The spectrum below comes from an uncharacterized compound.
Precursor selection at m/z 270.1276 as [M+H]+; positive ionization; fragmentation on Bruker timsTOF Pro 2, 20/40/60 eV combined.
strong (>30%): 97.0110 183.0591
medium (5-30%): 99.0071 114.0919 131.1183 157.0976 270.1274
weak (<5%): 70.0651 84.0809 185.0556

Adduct [M+H]+ -> M = 270.1276 - 1.0073 = 269.1203 Da
Tolerance 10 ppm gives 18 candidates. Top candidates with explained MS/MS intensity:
C12H19N3O2S +2.0 ppm, 99%
C9H20FN3O3S -2.3 ppm, 38%
C11H21ClFNO3 +3.4 ppm, 27%
C10H21FNO4P +4.1 ppm, 27%
C9H17F2N3O4 +6.0 ppm, 52%
Highest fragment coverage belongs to C12H19N3O2S, which deviates by +2.0 ppm and has RDBE 5.
Major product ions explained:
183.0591 C8H11N2OS+, loss of morpholine (C4H9NO)
157.0976 C7H13N2O2+, loss of C5H7NS
131.1183 C6H15N2O+, loss of C6H5NOS
114.0919 C6H12NO+, loss of C6H8N2OS
97.0110 C5H5S+, loss of C7H15N3O2
The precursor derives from 1-[2-(morpholin-4-yl)ethyl]-3-[(thiophen-2-yl)methyl]urea (C12H19N3O2S), SMILES O=C(NCCN1CCOCC1)NCc1cccs1.
